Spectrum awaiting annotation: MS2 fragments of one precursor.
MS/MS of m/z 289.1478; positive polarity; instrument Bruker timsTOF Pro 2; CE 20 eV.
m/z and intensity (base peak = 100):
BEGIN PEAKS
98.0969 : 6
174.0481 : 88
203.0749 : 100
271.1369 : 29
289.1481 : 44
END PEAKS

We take [M+H]+, so the intact neutral weighs 289.1478 - 1.0073 = 288.1405 Da.
Accurate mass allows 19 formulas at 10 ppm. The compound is C12H18F2N4O2 (+2.6 ppm, 5 rings plus double bonds).
Explained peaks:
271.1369 C12H17F2N4O+, loss of water (H2O)
203.0749 C7H9F2N4O+, loss of C5H10O
174.0481 C6H6F2N3O+, loss of C6H13NO
98.0969 C6H12N+, loss of C6H7F2N3O2
The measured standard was N-[1-(2,2-difluoroethyl)-1H-pyrazol-4-yl]-3-(2-hydroxypropan-2-yl)azetidine-1-carboxamide (C12H18F2N4O2), SMILES C(C(F)F)n1cc(NC(=O)N2CC(C(C)(C)O)C2)cn1.
